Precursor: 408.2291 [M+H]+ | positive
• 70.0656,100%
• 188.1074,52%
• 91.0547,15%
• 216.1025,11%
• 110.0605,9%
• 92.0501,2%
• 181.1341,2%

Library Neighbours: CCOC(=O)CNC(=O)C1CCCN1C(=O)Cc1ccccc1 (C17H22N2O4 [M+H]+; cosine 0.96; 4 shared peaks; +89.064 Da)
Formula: C24H29N3O3
Smiles: O=C(Cc1ccccc1)N1CCCC1C(=O)N1CCC(Oc2ncccc2C)CC1
Instrument: Bruker timsTOF Pro 2
Collision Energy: 40 eV
Ccs: 191.9
